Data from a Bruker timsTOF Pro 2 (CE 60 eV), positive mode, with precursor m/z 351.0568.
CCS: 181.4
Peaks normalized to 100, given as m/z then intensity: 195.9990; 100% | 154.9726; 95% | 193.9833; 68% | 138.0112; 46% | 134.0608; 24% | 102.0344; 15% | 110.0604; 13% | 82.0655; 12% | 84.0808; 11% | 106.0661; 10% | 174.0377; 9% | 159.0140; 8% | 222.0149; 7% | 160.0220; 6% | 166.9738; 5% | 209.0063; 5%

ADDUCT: [M+H]+
CANDIDATE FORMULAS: C16H15ClN2O3S (+0.9 ppm), C11H18ClF3N2OS2 (-1.7 ppm), C15H12F2N4S2 (+6.8 ppm), C20H6F4N2 (+8.0 ppm), C13H14F3N2O2PS (+8.4 ppm); 135 CHNOPSFCl formulas within 10 ppm
FORMULA: C16H15ClN2O3S
FRAGMENTS: 195.9990 C9H7ClNS+, 193.9833 C9H5ClNS+, 110.0604 C6H8NO+, 84.0808 C5H10N+, 82.0655 C5H8N+
DIAGNOSTIC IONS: 84.0808 = tetrahydropyridinium (piperidine type)
SMILES: O=C(O)C1CCN(C(=O)c2cnc(-c3ccccc3Cl)s2)CC1
NAME: 1-[2-(2-chlorophenyl)-1,3-thiazole-5-carbonyl]piperidine-4-carboxylic acid
